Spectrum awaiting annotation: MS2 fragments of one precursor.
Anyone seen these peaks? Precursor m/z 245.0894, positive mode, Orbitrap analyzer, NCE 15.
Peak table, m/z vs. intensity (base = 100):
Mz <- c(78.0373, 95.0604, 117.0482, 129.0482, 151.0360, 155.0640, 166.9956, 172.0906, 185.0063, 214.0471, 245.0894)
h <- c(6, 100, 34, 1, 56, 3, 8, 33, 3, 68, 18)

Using [M+H]+, the arithmetic 245.0894 - 1.0073 gives 244.0821 Da for M.
With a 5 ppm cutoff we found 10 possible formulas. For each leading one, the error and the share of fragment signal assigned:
C9H8N8O +0.1 ppm, 54%
C9H16N4S2 +2.0 ppm, 96%
C8H18ClFN2OS +3.6 ppm, 35%
m/z 117.0482: C4H9N2S+ (C9H16N4S2); unassigned (C9H8N8O).
Of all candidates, C9H16N4S2 explains the product ions best (+2.0 ppm, RDBE 4).
Formulas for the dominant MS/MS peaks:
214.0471 C8H12N3S2+, loss of methylamine (CH5N)
172.0906 C7H14N3S+, loss of C2H3NS
155.0640 C7H11N2S+, loss of C2H6N2S
151.0360 C4H11N2S2+, loss of C5H6N2
117.0482 C4H9N2S+, loss of C5H8N2S
95.0604 C5H7N2+, loss of C4H10N2S2
78.0373 C2H8NS+, loss of C7H9N3S
Thus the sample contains Metiamide (C9H16N4S2), drawn as CN=C(S)NCCSCc1nc[nH]c1C.
What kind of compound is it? Azoles / Imidazoles
